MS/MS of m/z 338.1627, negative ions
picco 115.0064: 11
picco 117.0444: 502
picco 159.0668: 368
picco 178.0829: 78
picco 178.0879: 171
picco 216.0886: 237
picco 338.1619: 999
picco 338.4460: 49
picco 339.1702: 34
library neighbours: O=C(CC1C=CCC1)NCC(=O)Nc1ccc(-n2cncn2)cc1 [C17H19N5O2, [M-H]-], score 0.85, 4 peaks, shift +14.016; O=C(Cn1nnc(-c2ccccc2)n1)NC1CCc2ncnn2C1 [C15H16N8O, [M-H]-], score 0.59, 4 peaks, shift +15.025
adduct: [M-H]-
formula: C18H21N5O2
precursor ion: C18H20N5O2-
fragments: 216.0886 C10H10N5O-; 159.0668 C8H7N4-; 117.0444 C7H5N2-
groups: amide; benzene ring
smiles: c1(NC(=O)CNC(=O)C2CC3CCC2C3)ccc(-n2cncn2)cc1
instrument: Bruker timsTOF Pro 2
collision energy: 20/40/60 eV combined
ccs: 197.8
